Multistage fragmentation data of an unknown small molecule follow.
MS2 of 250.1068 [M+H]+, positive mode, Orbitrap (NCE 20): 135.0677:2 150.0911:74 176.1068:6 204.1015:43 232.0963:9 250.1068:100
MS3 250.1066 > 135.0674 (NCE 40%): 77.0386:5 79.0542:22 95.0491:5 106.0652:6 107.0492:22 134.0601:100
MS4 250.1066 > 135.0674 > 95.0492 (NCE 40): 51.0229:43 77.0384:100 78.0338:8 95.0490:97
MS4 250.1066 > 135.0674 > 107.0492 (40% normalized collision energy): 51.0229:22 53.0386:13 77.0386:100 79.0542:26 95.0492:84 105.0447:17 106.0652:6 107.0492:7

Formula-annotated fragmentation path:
C13H16NO4+ -(C5H7O3)-> C8H9NO+ -(C2H2N)-> C6H7O+
C13H16NO4+ -(C5H7O3)-> C8H9NO+ -(CH2N)-> C7H7O+
Which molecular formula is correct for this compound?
C13H15NO4
Predicted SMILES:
C(=O)(O)C1CC(=O)N(c2cc(C)ccc2OC)C1
